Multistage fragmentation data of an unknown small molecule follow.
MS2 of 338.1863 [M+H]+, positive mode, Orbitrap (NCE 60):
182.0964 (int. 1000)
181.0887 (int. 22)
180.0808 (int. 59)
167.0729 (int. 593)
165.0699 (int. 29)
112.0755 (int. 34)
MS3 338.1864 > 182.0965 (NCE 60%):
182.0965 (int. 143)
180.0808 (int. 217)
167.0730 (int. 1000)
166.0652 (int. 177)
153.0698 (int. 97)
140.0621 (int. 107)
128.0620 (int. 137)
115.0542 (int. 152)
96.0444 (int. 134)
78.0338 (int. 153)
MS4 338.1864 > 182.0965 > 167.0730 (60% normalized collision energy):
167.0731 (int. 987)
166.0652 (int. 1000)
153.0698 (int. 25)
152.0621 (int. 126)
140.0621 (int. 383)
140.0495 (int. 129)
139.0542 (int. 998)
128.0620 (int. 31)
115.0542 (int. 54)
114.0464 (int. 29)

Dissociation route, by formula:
C20H24N3O2+ -(C7H12N2O2)-> C13H12N+ -(CH3)-> C12H9N+
FORMULA: C20H23N3O2
SMILES: C(=O)(NC(C)c1ccc(-c2cccnc2)cc1)C1(C)CCC(=O)NC1
NAME: 3-methyl-6-oxo-N-{1-[4-(pyridin-3-yl)phenyl]ethyl}piperidine-3-carboxamide
